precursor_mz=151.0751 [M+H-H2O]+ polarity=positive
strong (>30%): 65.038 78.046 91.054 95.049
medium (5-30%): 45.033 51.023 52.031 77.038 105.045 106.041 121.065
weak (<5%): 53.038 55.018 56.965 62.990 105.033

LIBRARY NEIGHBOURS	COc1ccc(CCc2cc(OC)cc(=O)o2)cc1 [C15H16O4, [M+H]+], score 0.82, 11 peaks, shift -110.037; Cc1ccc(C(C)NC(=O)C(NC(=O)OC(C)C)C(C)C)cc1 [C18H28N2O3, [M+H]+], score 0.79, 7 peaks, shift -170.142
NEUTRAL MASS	168.0786
CANDIDATE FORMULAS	C7H14F2S (-0.2 ppm), C9H12O3 (-1.5 ppm), C4H13ClN4O (+3.6 ppm)
FORMULA	C9H12O3
FRAGMENTS	121.065 C8H9O+; 106.041 C7H6O+; 95.049 C6H7O+; 91.054 C7H7+; 78.046 C6H6+; 77.038 C6H5+
DIAGNOSTIC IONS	121.065 = methoxybenzyl, 91.054 = benzyl/tropylium, 77.038 = phenyl
CLASS	Benzenoids > Benzene and substituted derivatives > Methoxybenzenes
SMILES	COc1ccc(CO)c(OC)c1
NAME	2,4-Dimethoxybenzyl alcohol
INSTRUMENT	Orbitrap ID-X
COLLISION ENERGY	60% (normalized)
